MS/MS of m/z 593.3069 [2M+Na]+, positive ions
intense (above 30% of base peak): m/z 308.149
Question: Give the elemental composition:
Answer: C15H19N5O
Question: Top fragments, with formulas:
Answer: 308.149 C15H19N5NaO+
Question: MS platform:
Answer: Bruker timsTOF Pro 2
Question: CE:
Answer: 20 eV
Question: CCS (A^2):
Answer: 243.3
